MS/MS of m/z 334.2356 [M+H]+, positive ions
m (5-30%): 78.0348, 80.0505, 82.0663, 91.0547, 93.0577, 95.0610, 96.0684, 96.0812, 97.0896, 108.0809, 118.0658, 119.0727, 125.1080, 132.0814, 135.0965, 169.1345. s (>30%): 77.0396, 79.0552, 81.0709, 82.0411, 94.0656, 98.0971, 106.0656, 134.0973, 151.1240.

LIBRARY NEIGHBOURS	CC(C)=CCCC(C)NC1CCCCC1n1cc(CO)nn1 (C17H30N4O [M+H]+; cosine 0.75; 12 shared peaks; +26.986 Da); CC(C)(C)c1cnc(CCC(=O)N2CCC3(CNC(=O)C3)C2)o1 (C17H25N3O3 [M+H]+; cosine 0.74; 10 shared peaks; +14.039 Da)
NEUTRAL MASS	333.2277
FORMULA	C16H27N7O
FRAGMENTS	98.0971 C6H12N+, 81.0709 C6H9+, 79.0552 C6H7+
RDBE	7
SMILES	C1(n2cc(CO)nn2)CCCCC1NCc1cn(C(C)(C)C)nn1
INSTRUMENT	Bruker timsTOF Pro 2
COLLISION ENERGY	60 eV
CCS	187.6
